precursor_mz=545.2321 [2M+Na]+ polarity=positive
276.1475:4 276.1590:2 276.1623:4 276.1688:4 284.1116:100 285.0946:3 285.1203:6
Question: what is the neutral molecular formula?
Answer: C12H15N5O2
Question: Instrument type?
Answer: Bruker timsTOF Pro 2
Question: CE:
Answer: 20 eV
Question: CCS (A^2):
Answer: 239.0
